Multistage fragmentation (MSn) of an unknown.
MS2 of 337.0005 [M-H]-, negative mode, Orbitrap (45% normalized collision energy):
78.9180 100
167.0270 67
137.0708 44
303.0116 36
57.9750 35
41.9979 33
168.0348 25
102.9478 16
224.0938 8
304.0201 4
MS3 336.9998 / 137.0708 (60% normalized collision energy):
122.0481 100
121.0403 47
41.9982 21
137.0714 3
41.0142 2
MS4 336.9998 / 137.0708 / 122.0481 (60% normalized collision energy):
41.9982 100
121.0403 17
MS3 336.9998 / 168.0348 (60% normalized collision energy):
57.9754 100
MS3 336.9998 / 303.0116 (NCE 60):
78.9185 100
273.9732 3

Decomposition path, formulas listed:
C14H14BrN2OS-, minus H2S gives C14H12BrN2O-
Formula: C14H15BrN2OS
Smiles: CCc1c(C)[nH]c(SCc2ccc(Br)cc2)nc1=O
